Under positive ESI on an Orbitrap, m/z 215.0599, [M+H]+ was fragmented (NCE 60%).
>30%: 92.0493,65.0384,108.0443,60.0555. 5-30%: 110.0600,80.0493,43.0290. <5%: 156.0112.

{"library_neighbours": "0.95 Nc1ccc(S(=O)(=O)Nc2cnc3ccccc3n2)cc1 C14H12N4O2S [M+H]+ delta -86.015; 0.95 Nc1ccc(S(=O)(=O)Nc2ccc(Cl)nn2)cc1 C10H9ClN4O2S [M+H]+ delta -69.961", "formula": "C7H10N4O2S", "fragments": "92.0493 C6H6N+, 60.0555 CH6N3+, 43.0290 CH3N2+", "smiles": "NC(N)=NS(=O)(=O)c1ccc(N)cc1", "name": "sulfaguanidine"}
